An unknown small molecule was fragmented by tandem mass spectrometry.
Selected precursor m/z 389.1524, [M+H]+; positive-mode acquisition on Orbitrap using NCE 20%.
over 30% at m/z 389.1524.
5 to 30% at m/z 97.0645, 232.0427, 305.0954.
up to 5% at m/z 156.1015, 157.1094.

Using [M+H]+, the arithmetic 389.1524 - 1.0073 gives 388.1451 Da for M.
Mass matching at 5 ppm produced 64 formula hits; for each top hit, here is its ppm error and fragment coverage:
C12H20N8O7 -1.0 ppm, 100%
C20H24N2O4S -1.4 ppm, 100%
C11H24N4O11 +2.5 ppm, 100%
Coverage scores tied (C20H24N2O4S, C12H20N8O7); formula set to C20H24N2O4S (-1.4 ppm, RDBE 10).
With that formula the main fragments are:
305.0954 C15H17N2O3S+, loss of C5H8O
232.0427 C12H10NO2S+, loss of C8H15NO2
97.0645 C6H9O+, loss of C14H16N2O3S
Best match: COC(=O)c1ccc(-c2nc(CN3CCOC(C4CCCO4)C3)cs2)cc1 [C20H24N2O4S]
